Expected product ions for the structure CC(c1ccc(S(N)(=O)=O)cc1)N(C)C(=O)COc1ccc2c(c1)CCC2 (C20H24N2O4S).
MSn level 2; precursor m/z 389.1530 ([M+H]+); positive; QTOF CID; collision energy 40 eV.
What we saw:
Large: [120.0817 [C8H10N+] 147.0812 [C10H11O+] 184.0433 [C8H10NO2S+]]
Medium: [91.0546 [C7H7+] 103.0549 [C8H7+] 104.0623 [C8H8+] 105.0705 [C8H9+] 117.0708 [C9H9+] 119.0862 [C9H11+] 121.0655 [C8H9O+] 134.0735 [C9H10O+] 135.0807 [C9H11O+] 175.0757 [C11H11O2+] 206.1180 [C12H16NO2+]]
Small: [133.0653 [C9H9O+] 167.0169 [C8H7O2S+]]
